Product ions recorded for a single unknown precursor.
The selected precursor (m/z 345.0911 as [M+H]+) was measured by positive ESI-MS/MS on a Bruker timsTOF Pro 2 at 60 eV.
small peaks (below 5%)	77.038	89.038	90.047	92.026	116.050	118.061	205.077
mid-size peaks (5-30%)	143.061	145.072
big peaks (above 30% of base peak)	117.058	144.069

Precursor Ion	C17H17N2O4S+
Fragments	144.069 C9H8N2+; 143.061 C9H7N2+
Diagnostic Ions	77.038 = phenyl
Formula	C17H16N2O4S
Smiles	O(C)c1ccc(OC)c(S(=O)(=O)Nc2cccc3cccnc23)c1
